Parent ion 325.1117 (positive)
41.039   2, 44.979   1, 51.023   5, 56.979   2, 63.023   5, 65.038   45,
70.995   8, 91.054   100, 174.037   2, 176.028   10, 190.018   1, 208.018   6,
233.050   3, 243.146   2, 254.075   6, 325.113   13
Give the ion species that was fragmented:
[M+H]+
Formulas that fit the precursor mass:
C8H20Cl2F2N6O (+0.2 ppm), C17H16N4OS (-0.2 ppm), C15H18FN2O3P (+1.6 ppm), C12H19F2N2O4P (-1.9 ppm), C13H22Cl2F4 (+2.9 ppm); 30 CHNOPSFCl formulas within 5 ppm
MolecularFormula:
C17H16N4OS
Q: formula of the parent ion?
C17H17N4OS+
Do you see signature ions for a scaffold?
91.054 = benzyl/tropylium
What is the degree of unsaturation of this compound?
12
Tentative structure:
CCN(Cc1ccccc1)C(=O)c1csc(-c2cnccn2)n1
Which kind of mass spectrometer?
Orbitrap ID-X, MSn scans merged into one pseudo-MS2
Energy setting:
NCE 15/20/30/40/60 merged
